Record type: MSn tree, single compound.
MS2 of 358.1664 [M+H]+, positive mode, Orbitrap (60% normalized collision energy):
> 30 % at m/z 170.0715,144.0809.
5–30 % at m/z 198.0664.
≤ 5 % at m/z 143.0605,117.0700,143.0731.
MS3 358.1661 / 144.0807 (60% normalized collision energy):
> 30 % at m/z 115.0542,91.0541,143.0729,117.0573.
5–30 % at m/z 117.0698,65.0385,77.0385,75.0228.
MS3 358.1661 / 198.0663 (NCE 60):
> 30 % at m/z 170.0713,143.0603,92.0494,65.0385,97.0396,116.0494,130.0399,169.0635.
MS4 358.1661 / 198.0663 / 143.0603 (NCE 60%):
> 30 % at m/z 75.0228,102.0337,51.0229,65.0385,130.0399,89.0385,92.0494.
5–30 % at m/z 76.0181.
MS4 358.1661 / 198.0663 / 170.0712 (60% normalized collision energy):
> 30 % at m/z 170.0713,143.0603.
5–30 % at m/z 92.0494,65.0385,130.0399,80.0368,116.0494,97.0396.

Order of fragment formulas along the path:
C21H20N5O+, minus C11H10N4O gives C10H10N+
C21H20N5O+, minus C10H12N2 gives C11H8N3O+, minus C2HNO gives C9H7N2+
C21H20N5O+, minus C10H12N2 gives C11H8N3O+, minus CO gives C10H8N3+
FORMULA	C21H19N5O
SMILES	O=C(NCCc1c[nH]c2ccccc12)c1cccc(Nc2ncccn2)c1
